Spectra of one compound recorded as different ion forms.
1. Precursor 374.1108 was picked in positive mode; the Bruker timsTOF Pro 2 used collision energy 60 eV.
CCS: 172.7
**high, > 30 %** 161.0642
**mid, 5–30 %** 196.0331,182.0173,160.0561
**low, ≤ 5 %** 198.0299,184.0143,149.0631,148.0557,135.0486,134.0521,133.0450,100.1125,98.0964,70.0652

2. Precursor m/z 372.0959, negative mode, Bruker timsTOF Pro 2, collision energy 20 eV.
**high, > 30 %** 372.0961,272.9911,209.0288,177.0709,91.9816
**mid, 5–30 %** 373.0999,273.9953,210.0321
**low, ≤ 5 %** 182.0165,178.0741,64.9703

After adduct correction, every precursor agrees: 373.1035 from 374.1108 as [M+H]+; 373.1032 from 372.0959 as [M-H]-.
What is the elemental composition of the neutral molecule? C16H21ClFN3O2S. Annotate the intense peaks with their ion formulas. from the [M-H]- precursor, 272.9911 C10H7ClFN2O2S-; 209.0288 C10H7ClFN2-; 91.9816 CH2NO2S-. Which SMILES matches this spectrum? O=S(=O)(NCCc1c[nH]c2cc(F)c(Cl)cc12)N1CCCCCC1.
